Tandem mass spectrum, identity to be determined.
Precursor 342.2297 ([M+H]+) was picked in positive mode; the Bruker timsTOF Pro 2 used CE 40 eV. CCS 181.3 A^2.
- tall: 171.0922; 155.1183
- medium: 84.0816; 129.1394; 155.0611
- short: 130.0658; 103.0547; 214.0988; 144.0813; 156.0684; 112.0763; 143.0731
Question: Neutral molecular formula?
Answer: C19H27N5O
Question: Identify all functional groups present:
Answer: tertiary amine; urea; benzene ring; pyrrolidine; pyrazole
Question: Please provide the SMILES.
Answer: c1(-c2cccc(CNC(=O)N3CCC(CN(C)C)C3)c2)cnn(C)c1
